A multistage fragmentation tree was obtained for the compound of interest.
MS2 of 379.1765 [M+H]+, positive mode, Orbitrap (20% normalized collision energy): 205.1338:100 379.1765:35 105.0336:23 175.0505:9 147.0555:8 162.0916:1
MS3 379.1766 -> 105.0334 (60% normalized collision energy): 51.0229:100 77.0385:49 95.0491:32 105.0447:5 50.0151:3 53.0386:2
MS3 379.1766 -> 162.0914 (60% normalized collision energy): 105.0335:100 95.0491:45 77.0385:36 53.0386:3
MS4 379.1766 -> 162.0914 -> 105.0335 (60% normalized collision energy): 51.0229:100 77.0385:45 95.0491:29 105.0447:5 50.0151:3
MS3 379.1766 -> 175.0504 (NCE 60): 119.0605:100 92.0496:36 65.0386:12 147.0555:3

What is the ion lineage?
C21H23N4O3+ -(C14H18N4O2)-> C7H5O+
C21H23N4O3+ -(C11H11N3O2)-> C10H12NO+ -(C3H7N)-> C7H5O+
C21H23N4O3+ -(C12H16N2O)-> C9H7N2O2+
{"formula": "C21H22N4O3", "smiles": "O=C(Cn1c(=O)[nH]c2ccccc21)N1CCCN(C(=O)c2ccccc2)CC1"}
